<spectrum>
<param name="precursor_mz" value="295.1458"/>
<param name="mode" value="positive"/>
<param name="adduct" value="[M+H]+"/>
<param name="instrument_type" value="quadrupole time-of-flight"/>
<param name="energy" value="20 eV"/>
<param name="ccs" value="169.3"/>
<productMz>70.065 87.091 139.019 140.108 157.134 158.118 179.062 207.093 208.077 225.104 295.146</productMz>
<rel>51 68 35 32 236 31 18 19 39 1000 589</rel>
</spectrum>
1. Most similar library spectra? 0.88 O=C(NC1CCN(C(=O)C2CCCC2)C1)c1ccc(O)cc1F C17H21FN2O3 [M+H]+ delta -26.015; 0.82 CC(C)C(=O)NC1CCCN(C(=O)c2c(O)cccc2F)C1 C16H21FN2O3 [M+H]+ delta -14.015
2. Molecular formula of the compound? C15H19FN2O3
3. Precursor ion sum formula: C15H20FN2O3+
4. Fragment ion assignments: 225.104 C11H14FN2O2+, 157.134 C8H17N2O+, 87.091 C4H11N2+
5. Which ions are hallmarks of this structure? 70.065 = pyrrolinium (proline/pyrrolidine immonium)
6. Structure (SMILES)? CC(C)C(=O)N1CCC(NC(=O)c2cc(F)ccc2O)C1
